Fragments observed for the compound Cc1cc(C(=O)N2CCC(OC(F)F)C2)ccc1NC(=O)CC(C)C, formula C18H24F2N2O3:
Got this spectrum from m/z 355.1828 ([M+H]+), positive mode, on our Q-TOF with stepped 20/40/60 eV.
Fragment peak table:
MZ: 134.0606, 355.1836, 218.1181, 106.0656, 287.1765, 79.0549, 135.0447, 77.0394, 96.0451, 116.0509
int: 100, 57, 57, 20, 15, 5, 5, 5, 3, 3
Ion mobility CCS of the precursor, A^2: 192.8
